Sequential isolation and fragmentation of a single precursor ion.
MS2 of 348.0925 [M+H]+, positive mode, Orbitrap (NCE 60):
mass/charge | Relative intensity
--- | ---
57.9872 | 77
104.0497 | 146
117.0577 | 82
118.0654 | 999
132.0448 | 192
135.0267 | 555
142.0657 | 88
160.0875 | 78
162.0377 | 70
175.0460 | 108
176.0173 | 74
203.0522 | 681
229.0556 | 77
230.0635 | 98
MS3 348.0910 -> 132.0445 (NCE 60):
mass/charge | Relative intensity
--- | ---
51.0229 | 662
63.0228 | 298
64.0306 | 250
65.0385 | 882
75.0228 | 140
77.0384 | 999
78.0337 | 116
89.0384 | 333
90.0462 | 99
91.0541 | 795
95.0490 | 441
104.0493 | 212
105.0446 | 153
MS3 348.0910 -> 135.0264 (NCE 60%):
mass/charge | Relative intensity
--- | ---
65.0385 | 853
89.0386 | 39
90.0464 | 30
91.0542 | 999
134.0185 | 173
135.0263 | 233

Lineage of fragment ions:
C18H14N5OS+ -(C10H8N4S)-> C8H6NO+
Assigned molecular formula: C18H13N5OS. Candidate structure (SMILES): Cc1cccc(-c2nnc3sc(Cc4noc5ccccc45)nn23)c1.
